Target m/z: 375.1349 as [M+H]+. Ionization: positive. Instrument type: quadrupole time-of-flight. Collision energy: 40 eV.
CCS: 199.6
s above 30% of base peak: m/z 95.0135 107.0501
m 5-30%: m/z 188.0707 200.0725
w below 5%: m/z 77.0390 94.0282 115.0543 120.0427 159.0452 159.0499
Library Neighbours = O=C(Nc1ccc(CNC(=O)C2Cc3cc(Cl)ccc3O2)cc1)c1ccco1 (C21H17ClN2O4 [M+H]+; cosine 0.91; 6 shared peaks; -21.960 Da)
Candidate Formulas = C16H23ClF4O3 (+1.2 ppm), C22H18N2O4 (+2.6 ppm), C11H18N8O7 (-5.9 ppm); 116 CHNOPSFCl formulas within 10 ppm
Formula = C22H18N2O4
Fragments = 200.0725 C12H10NO2+, 188.0707 C11H10NO2+, 159.0452 C10H7O2+, 107.0501 C7H7O+, 95.0135 C5H3O2+
Smiles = C1Oc2ccccc2C=C1C(=O)NCc1ccc(NC(=O)c2ccco2)cc1
